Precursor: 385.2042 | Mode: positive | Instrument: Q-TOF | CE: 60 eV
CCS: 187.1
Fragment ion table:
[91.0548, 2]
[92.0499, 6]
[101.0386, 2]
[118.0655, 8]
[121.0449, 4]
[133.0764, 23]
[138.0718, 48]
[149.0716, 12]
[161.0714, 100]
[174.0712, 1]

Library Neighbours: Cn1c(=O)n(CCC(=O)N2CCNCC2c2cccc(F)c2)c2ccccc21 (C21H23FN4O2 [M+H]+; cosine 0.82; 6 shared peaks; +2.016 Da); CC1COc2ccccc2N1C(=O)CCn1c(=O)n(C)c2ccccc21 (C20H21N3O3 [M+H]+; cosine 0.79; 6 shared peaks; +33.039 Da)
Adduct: [M+H]+
Neutral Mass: 384.1962
Formula: C21H25FN4O2
Smiles: CN(C)C(CNC(=O)CCn1c(=O)n(C)c2ccccc21)c1cccc(F)c1
